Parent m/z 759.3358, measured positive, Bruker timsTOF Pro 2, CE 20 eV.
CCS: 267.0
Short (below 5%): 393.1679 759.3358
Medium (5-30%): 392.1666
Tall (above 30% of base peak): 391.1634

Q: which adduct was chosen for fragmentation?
[2M+Na]+
Write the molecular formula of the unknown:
C21H24N2O4
